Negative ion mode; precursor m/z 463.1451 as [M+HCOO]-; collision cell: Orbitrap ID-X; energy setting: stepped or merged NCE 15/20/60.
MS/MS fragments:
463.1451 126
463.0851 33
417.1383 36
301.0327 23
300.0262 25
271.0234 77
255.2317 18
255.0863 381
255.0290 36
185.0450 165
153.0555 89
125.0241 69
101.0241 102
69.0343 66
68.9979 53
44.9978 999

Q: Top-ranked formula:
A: C18H26O11
Q: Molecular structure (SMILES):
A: CC=C1C(OC2OC(CO)C(O)C(O)C2O)OC=C(C(=O)OC)C1CC(=O)OC
Q: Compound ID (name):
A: oleoside dimethyl ester
Q: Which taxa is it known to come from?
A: Fraxinus excelsior, Ligustrum lucidum and others
